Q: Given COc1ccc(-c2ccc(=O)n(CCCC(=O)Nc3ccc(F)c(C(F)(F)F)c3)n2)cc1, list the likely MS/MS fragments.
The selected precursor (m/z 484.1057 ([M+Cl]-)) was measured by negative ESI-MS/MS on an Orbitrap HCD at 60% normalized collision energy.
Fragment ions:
peak_mz	Relative intensity	Annotation
68.9980	0.04
116.0268	0.04
117.0348	0.04
133.0294	0.09
145.0296	0.05
158.0375	0.13
186.0436	1.00
201.0671	0.69	C11H9N2O2-
